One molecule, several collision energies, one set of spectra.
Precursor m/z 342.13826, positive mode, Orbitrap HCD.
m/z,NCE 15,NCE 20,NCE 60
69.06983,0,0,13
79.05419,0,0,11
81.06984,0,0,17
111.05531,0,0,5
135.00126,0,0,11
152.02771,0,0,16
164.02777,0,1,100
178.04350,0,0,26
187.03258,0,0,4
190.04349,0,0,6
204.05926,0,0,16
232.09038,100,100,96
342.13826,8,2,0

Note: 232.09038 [C12H14N3S+] is the top peak at low CE, replaced by 164.02777 [C7H6N3S+] once the energy is high.
{"adduct": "[M+H]+", "fragments": "232.09038 C12H14N3S+; 204.05926 C10H10N3S+; 178.04350 C8H8N3S+; 164.02777 C7H6N3S+; 152.02771 C6H6N3S+; 135.00126 C6H3N2S+; 81.06984 C6H9+; 79.05419 C6H7+", "formula": "C17H19N5OS", "smiles": "Cc1ccc(OCC2CCN(c3ncnc4sccc34)CC2)nn1"}
